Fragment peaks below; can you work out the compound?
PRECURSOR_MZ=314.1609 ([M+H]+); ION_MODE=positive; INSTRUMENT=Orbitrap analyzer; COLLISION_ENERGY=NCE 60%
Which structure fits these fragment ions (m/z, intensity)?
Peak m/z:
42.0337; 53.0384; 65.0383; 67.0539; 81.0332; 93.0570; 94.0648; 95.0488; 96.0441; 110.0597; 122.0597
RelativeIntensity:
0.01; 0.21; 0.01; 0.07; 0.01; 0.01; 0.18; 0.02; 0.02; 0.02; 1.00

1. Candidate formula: C16H19N5O2
2. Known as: N-{1-[(6-METHOXYPYRIDIN-3-YL)METHYL]PYRROLIDIN-3-YL}PYRAZINE-2-CARBOXAMIDE
3. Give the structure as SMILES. COc1ccc(CN2CCC(NC(=O)c3cnccn3)C2)cn1
